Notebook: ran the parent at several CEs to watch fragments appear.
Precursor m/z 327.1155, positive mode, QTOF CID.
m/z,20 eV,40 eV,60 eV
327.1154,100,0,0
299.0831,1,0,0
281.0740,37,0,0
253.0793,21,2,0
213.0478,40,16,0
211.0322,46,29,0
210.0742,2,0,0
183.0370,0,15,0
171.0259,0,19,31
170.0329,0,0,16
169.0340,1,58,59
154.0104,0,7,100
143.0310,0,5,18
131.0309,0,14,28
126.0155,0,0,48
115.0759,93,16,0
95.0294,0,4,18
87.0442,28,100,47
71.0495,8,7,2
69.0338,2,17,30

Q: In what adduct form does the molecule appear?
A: [M+H]+
Q: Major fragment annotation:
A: 281.0740 C13H11F2N2O3+; 253.0793 C12H11F2N2O2+; 213.0478 C9H7F2N2O2+; 211.0322 C9H5F2N2O2+; 183.0370 C8H5F2N2O+; 143.0310 C7H5F2O+; 131.0309 C6H5F2O+; 115.0759 C6H11O2+
Q: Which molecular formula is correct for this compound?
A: C15H16F2N2O4
Q: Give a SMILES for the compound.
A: Fc1ccc(OC)c(F)c1-c1nnc(C2(OCC)CCOC2)o1
